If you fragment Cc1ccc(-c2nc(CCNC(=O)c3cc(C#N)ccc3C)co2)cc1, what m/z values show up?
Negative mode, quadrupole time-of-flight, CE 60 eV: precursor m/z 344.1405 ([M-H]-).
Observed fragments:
(116.051,100) "C8H6N-"
(131.050,18) "C9H7O-"
(169.041,13) "C10H5N2O-"
Collision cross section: 194.9
